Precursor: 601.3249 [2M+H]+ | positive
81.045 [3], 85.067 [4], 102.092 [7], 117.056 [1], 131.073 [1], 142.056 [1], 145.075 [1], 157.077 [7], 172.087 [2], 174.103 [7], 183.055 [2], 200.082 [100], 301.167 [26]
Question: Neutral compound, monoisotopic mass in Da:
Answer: 300.1586
Question: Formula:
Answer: C16H20N4O2
Question: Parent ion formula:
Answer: C32H41N8O4+
Question: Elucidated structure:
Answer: C1CCOCC1NC(=O)Nc1cn(-c2ccccc2)nc1C
Question: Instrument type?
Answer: Bruker timsTOF Pro 2
Question: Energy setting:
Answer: 60 eV
Question: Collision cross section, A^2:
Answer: 250.2
